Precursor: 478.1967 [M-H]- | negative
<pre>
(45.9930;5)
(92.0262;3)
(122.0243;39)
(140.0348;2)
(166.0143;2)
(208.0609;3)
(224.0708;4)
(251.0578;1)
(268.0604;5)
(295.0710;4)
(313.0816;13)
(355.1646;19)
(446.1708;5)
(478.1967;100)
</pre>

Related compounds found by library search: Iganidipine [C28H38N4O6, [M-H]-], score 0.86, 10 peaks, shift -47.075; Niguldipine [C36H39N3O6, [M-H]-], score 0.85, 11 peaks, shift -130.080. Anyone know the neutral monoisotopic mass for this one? 479.2056. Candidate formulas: C25H24F3N7 (-1.2 ppm), C28H34NO2PS (-1.7 ppm), C26H29N3O6 (-3.5 ppm); 115 CHNOPSFCl formulas within 5 ppm. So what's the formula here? C26H29N3O6. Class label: Pyridines and derivatives / Hydropyridines. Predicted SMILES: COC(=O)C1=C(C)NC(C)=C(C(=O)OCCN(C)Cc2ccccc2)C1c1cccc([N+](=O)[O-])c1. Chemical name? Nicardipine. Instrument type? Orbitrap ID-X. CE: NCE 20%.
